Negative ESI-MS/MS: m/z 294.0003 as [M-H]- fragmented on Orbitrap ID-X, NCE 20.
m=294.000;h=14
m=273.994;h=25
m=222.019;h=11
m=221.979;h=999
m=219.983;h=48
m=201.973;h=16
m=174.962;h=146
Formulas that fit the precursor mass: C16H3F2NO3 (-1.8 ppm), C7H9ClF3NO6 (+1.8 ppm), C10H11ClFNO4S (-1.9 ppm), C11H9N3O3S2 (-3.2 ppm), C9H9ClF2N3O2P (-4.5 ppm); 29 CHNOPSFCl formulas within 5 ppm. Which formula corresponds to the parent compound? C10H11ClFNO4S. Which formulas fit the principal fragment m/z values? 174.962 C6H4ClO2S-. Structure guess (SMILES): O=C(O)CCN(C)S(=O)(=O)c1ccc(Cl)cc1F.
